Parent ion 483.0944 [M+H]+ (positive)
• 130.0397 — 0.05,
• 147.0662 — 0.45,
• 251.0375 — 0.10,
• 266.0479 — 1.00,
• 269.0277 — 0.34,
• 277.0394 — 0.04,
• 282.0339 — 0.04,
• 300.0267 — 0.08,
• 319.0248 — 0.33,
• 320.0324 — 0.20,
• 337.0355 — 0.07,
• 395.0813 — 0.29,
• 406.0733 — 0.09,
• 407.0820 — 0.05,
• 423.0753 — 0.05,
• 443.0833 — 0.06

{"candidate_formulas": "C23H14ClF3N6O (+0.3 ppm), C19H19ClF4N2O6 (+0.7 ppm), C25H18Cl2F2N4 (-1.1 ppm), C27H21Cl2FO3 (+4.0 ppm), C12H22F4O15 (-4.9 ppm); 250 CHNOPSFCl formulas within 5 ppm", "formula": "C23H14ClF3N6O", "name": "Seletalisib", "smiles": "[O-][n+]1cccc(-c2nc3c(Cl)cccc3cc2C(Nc2ncnc3cccnc23)C(F)(F)F)c1", "instrument": "Orbitrap ID-X", "collision_energy": "NCE 45"}
